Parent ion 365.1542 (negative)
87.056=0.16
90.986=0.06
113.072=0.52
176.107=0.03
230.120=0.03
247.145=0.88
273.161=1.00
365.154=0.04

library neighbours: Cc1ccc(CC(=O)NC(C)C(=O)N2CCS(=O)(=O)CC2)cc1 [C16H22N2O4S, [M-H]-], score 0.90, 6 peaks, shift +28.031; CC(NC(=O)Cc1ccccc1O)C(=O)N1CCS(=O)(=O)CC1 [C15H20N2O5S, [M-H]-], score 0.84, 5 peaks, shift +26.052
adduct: [M-H]-
candidate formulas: C18H26N2O4S (+0.4 ppm), C11H26N8O2S2 (-1.5 ppm), C20H27ClO4 (+4.6 ppm), C14H19F5N6 (+6.4 ppm), C13H24F2N6O2S (-9.5 ppm); 74 CHNOPSFCl formulas within 10 ppm
formula: C18H26N2O4S
groups: amide; sulfone; benzene ring
smiles: Cc1ccc(CCC(=O)NC(C)C(=O)N2CCS(=O)(=O)CC2)c(C)c1
name: 3-(2,4-dimethylphenyl)-N-[1-(1,1-dioxo-1lambda6-thiomorpholin-4-yl)-1-oxopropan-2-yl]propanamide
instrument: Bruker timsTOF Pro 2
collision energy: 20/40/60 eV combined
ccs: 185.1
